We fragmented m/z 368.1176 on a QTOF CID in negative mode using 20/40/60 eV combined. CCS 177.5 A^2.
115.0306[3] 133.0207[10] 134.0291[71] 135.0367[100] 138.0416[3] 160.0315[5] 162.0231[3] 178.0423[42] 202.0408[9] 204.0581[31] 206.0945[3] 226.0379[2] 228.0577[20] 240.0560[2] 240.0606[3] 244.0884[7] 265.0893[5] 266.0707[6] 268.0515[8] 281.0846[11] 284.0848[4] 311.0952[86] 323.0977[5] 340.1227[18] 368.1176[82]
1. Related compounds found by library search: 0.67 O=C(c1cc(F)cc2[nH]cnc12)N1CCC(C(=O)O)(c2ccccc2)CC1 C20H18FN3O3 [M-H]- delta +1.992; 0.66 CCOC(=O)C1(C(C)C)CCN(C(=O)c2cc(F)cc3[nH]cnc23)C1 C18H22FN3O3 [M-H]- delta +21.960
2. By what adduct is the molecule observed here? [M-H]-
3. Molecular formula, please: C18H16FN5O3
4. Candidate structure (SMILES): CNC(=O)c1ncoc1C1C2CC1N(C(=O)c1cc(F)cc3[nH]cnc13)C2
